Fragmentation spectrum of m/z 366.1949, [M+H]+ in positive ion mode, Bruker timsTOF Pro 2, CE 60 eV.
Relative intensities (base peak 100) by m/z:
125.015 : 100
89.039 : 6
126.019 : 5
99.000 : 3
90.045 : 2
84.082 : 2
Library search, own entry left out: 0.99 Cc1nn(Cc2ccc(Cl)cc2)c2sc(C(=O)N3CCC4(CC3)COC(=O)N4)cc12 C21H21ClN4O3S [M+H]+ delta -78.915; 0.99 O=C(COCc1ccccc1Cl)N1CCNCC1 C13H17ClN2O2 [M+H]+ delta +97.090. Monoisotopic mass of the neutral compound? 365.1870. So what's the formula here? C19H28ClN3O2. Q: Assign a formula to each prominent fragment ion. 125.015 C7H6Cl+; 89.039 C7H5+. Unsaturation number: 7. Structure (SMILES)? COCC1CCN(C(=O)NC2CCN(Cc3ccc(Cl)cc3)CC2)C1.
